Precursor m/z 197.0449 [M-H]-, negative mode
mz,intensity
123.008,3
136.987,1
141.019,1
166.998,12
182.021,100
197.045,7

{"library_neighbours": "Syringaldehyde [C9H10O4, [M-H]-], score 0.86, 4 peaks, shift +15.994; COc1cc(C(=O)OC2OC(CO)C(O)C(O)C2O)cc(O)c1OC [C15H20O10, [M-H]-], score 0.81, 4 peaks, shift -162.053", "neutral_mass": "198.0528", "formula": "C9H10O5", "precursor_ion": "C9H9O5-", "fragments": "182.021 C8H6O5-; 166.998 C7H3O5-; 123.008 C6H3O3-", "class": "Benzene and substituted derivatives", "groups": "ester; phenol; methoxy; benzene ring", "smiles": "COC(=O)c1cc(O)c(O)c(OC)c1", "name": "m3OMG", "reported_from": "Crinodendron hookerianum, Acer rubrum", "instrument": "Orbitrap ID-X", "collision_energy": "NCE 30"}
